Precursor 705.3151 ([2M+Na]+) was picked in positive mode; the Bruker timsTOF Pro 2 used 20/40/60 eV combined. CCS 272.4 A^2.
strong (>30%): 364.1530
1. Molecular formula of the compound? C20H23NO4
2. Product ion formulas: 364.1530 C20H23NNaO4+
